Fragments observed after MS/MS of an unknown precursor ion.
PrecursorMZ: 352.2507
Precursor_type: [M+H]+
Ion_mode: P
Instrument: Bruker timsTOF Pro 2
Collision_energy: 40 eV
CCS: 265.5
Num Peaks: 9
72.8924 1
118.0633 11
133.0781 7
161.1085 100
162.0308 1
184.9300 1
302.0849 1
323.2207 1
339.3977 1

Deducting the [M+H]+ adduct from the precursor gives 352.2507 - 1.0073 = 351.2434 Da.
10 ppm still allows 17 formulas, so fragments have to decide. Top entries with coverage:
C20H34ClN3 -2.0 ppm, 85%
C21H29N5 +3.2 ppm, 85%
C18H33N5S -6.4 ppm, 85%
C19H39Cl2N -7.2 ppm, 85%
Equal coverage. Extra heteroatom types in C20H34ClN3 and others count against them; C21H29N5 stands (+3.2 ppm, RDBE 10).
Breaking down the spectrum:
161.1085 C10H13N2+, loss of C11H17N3
133.0781 C8H9N2+, loss of C13H21N3
Interpreted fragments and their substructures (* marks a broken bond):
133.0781 *CN(C)C(*)c1cccnc1
Candidate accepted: CN1CCC(CNCc2ccc(N3CCCC3)nc2)C1c1cccnc1, C21H29N5.
